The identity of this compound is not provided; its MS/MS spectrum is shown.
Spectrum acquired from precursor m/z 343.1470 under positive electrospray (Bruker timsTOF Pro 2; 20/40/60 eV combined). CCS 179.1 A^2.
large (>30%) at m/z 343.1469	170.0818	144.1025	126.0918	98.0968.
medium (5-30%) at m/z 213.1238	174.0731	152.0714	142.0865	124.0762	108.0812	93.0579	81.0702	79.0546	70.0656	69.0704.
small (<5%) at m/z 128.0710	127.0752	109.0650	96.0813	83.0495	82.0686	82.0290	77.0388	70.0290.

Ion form [M+H]+; neutral M computed as 343.1470 - 1.0073 = 342.1397.
Mass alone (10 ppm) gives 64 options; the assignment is C16H20F2N2O4, error +1.8 ppm, RDBE 7.
Can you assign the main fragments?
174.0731 C8H10F2NO+, loss of C8H11NO3
144.1025 C7H14NO2+, loss of C9H7F2NO2
142.0865 C7H12NO2+, loss of C9H9F2NO2
126.0918 C7H12NO+, loss of C9H9F2NO3
124.0762 C7H10NO+, loss of C9H11F2NO3
98.0968 C6H12N+, loss of C10H9F2NO4
81.0702 C6H9+, loss of C10H12F2N2O4
Observed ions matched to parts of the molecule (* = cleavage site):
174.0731 *NCCOc1ccc(F)cc1F
144.1025 *N1CCC(C(=O)O)C(C)C1
142.0865 *N1CCC(C(=O)O)C(C)C1
98.0968 *C1CCN(*)CC1C
Here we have 1-{[2-(2,4-difluorophenoxy)ethyl]carbamoyl}-3-methylpiperidine-4-carboxylic acid, C16H20F2N2O4, whose SMILES is CC1CN(C(=O)NCCOc2ccc(F)cc2F)CCC1C(=O)O.
